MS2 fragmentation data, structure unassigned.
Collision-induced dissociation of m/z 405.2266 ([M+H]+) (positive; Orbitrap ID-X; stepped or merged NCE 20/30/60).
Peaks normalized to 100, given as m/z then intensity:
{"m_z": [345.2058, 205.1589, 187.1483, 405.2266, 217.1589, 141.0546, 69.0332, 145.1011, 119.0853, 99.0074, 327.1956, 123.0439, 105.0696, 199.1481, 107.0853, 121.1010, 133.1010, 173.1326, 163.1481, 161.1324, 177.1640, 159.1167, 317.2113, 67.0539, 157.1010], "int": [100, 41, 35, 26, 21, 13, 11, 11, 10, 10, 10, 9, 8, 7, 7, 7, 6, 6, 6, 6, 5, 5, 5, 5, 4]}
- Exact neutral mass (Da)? 404.2199
- Which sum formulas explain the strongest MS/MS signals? 345.2058 C21H29O4+; 217.1589 C15H21O+; 205.1589 C14H21O+; 187.1483 C14H19+; 141.0546 C7H9O3+
- Peak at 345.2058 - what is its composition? C21H29O4+
- NEUTRAL_LOSSES: C2H4O2 (acetic acid) to 345.2058
- What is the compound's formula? C23H32O6
- Which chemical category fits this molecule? Organoheterocyclic compounds / Naphthopyrans
- Structure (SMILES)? CC(=O)OC1CC(=O)C2(C)C3CC4=C(OC(C)CC4=O)OC3(C)CCC2C1(C)C
